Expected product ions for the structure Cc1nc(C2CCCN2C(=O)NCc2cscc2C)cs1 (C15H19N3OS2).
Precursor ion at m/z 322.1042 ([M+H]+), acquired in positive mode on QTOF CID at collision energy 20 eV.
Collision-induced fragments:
| m/z | rel. int. | ion |
|---|---|---|
| 111.0266 | 13 | C6H7S+ |
| 152.0533 | 12 | C8H10NS+ |
| 169.0799 | 100 | C8H13N2S+ |
| 171.0759 | 5 |  |
| 195.0591 | 13 | C9H11N2OS+ |
| 279.0985 | 3 |  |
| 322.1048 | 6 | C15H20N3OS2+ |
CCS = 175.2
